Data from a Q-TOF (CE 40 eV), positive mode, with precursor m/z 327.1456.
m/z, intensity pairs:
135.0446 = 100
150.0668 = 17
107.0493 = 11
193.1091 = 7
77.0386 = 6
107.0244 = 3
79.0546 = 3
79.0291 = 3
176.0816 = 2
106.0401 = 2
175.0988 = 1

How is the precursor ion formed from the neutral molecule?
[M+H]+
What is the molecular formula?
C17H18N4O3
Connectivity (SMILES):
Cc1ccc(C(=O)N2CCN(C(=O)c3cnccn3)CC2)c(O)c1
